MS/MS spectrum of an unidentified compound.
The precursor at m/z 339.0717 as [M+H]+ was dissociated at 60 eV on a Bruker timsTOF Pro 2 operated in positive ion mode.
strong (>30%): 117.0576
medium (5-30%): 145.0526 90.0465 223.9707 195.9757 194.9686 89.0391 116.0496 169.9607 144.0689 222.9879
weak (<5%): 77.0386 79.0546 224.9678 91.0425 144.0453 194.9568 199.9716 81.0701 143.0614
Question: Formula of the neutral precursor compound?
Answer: C15H19BrN2O2
Question: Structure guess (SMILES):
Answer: O=C(NC(CO)C1CCC1)c1cc(Br)cnc1C1CC1
